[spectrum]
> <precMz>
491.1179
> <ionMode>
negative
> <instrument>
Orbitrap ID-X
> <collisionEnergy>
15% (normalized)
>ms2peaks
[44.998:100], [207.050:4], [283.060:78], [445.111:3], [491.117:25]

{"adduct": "[M+HCOO]-", "precursor_ion": "C23H23O12-", "formula": "C22H22O10", "np_class": "Shikimates and Phenylpropanoids; Isoflavonoids", "groups": "alcohol, glycoside, benzene ring", "smiles": "OCC1OC(Oc2ccc3c(c2)OCC2c4cc5c(cc4OC32)OCO5)C(O)C(O)C1O", "name": "Trifolirhizin"}
